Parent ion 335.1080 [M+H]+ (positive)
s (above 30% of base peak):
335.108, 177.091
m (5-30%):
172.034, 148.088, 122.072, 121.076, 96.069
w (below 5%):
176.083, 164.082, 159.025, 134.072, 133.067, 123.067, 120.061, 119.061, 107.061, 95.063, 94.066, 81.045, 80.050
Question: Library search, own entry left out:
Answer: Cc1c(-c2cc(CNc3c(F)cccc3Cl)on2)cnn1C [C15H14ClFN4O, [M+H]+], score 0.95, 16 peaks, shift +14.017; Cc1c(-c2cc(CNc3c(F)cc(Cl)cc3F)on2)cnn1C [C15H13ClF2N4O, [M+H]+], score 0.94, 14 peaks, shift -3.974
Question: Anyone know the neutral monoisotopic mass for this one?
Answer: 334.0997
Question: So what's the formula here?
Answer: C16H16ClFN4O
Question: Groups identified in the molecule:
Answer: aniline nitrogen; benzene ring; pyrazole; aryl fluoride; aryl chloride
Question: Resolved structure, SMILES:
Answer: Cc1cc(NCc2cc(-c3cnn(C)c3C)no2)c(Cl)cc1F
Question: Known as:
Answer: 2-chloro-N-{[3-(1,5-dimethyl-1H-pyrazol-4-yl)-1,2-oxazol-5-yl]methyl}-4-fluoro-5-methylaniline
Question: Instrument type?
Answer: Bruker timsTOF Pro 2
Question: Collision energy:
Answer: 20/40/60 eV combined
Question: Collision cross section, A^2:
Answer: 185.8
